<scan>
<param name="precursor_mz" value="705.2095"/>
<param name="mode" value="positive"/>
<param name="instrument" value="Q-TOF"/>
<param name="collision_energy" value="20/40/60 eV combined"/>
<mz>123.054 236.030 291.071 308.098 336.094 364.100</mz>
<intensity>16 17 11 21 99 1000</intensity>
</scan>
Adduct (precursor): [2M+Na]+. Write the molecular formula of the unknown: C14H14F3N5O2. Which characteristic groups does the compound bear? amide, benzene ring, trifluoromethyl. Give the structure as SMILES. NC(=O)CCCNC(=O)c1cn(-c2ccccc2C(F)(F)F)nn1.
